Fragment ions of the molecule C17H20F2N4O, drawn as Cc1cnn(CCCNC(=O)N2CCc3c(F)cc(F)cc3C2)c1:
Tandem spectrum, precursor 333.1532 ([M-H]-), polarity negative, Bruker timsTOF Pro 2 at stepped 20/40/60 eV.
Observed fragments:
| m/z | rel. int. |
|---|---|
| 108.056 | 80 |
| 119.036 | 59 |
| 164.082 | 772 |
| 166.050 | 72 |
| 168.065 | 327 |
| 168.068 | 216 |
| 333.152 | 999 |
